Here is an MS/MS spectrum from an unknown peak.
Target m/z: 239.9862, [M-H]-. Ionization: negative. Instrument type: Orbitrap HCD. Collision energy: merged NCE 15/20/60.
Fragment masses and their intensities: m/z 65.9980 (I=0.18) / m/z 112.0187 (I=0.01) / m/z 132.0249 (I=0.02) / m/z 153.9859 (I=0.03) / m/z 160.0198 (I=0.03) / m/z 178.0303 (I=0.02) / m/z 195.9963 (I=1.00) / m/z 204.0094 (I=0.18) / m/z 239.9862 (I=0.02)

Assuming [M-H]-, subtracting the adduct gives 239.9862 + 1.0073 = 240.9935 Da for the neutral.
Even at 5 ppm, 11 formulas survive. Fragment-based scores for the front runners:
C8H7ClF3NS -2.1 ppm, 14%
C9H5FNO4P -2.3 ppm, 86%
C10H5ClFNO3 -3.0 ppm, 99%
The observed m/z 204.0094 matches C10H3FNO3-, which is contained in C10H5ClFNO3 and absent from C9H5FNO4P.
Fragments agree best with C10H5ClFNO3, which has 8 rings plus double bonds and a -3.0 ppm error.
My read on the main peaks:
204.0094 C10H3FNO3-, loss of hydrogen chloride (ClH)
195.9963 C9H4ClFNO-, loss of carbon dioxide (CO2)
65.9980 C3NO-, loss of C7H4ClFO2
For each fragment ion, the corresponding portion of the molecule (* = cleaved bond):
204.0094 *c1cc(F)ccc1-c1oncc1C(=O)O
195.9963 *c1cnoc1-c1ccc(F)cc1Cl
65.9980 *c1cnoc1*
Spectrum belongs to 5-(2-chloro-4-fluorophenyl)-1,2-oxazole-4-carboxylic acid (C10H5ClFNO3); structure given as O=C(O)c1cnoc1-c1ccc(F)cc1Cl.
